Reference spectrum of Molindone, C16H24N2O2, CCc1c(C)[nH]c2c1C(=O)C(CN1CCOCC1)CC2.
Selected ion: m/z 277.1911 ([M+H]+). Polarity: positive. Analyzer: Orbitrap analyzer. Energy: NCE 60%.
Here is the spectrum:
strong (>30%): 100.0755 [C5H10NO+]
medium (5-30%): 70.0649 [C4H8N+] 56.0494 [C3H6N+]
weak (<5%): 72.0806 [C4H10N+]
